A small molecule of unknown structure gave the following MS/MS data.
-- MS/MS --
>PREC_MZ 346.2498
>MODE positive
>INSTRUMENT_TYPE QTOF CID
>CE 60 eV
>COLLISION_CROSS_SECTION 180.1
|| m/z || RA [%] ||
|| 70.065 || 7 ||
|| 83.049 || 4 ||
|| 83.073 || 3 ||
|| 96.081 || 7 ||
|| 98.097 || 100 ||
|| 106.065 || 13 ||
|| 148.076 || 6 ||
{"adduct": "[M+H]+", "formula": "C20H31N3O2", "smiles": "c1(CN(C)C2CCN(CC3CCOC3)CC2)cccc(NC(C)=O)c1"}
